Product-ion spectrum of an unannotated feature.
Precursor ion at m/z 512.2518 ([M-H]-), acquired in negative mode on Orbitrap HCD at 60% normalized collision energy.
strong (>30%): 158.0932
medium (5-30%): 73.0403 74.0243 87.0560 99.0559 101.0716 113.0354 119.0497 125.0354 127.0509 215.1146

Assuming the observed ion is [M-H]-, M is 512.2518 + 1.0073 = 513.2591 Da.
Accurate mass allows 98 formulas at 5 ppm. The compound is C26H35N5O6 (+0.7 ppm, 12 rings plus double bonds).
Fragment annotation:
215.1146 C8H15N4O3-, loss of C18H19NO3
158.0932 C6H12N3O2-, loss of C20H22N2O4
127.0509 C5H7N2O2-, loss of C21H27N3O4
119.0497 C8H7O-, loss of C18H27N5O5
113.0354 C4H5N2O2-, loss of C22H29N3O4
101.0716 C4H9N2O-, loss of C22H25N3O5
99.0559 C4H7N2O-, loss of C22H27N3O5
87.0560 C3H7N2O-, loss of C23H27N3O5
73.0403 C2H5N2O-, loss of C24H29N3O5
Which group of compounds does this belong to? Organic acids and derivatives > Carboxylic acids and derivatives > Amino acids, peptides, and analogues
Verdict: DAMGO, formula C26H35N5O6, SMILES CC(NC(=O)C(N)Cc1ccc(O)cc1)C(=O)NCC(=O)N(C)C(Cc1ccccc1)C(=O)NCCO.
